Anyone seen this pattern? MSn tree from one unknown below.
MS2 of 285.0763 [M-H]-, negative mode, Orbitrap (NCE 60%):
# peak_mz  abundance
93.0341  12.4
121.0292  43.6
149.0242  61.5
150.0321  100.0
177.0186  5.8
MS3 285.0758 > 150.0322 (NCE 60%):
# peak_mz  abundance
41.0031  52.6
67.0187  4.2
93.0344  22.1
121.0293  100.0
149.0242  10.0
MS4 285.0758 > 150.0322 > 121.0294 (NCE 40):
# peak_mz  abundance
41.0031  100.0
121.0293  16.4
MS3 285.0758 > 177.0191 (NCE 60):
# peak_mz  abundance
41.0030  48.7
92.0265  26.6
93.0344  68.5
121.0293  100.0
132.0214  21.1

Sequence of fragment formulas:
C16H13O5- -(C8H7O2)-> C8H6O3- -(CHO)-> C7H5O2-
C16H13O5- -(C7H8O)-> C9H5O4-
Q: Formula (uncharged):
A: C16H14O5
Q: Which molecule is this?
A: Licochalcone B
Q: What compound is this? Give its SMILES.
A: COc1c(C=CC(=O)c2ccc(O)cc2)ccc(O)c1O
